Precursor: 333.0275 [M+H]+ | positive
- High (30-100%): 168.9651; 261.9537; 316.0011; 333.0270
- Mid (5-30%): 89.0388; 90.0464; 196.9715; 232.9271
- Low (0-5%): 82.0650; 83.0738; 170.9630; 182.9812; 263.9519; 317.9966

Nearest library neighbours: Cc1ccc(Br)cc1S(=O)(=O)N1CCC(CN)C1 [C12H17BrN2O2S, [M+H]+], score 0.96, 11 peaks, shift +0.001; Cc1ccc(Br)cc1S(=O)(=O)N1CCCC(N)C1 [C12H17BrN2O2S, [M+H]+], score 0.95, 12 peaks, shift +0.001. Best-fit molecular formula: C12H17BrN2O2S. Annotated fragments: 316.0011 C12H15BrNO2S+, 261.9537 C8H9BrNO2S+, 168.9651 C7H6Br+. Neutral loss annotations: H3N (ammonia) to 316.0011. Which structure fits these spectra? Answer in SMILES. Cc1ccc(Br)cc1S(=O)(=O)N1CCC(N)CC1. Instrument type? Bruker timsTOF Pro 2. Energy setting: stepped 20/40/60 eV. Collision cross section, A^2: 169.6.
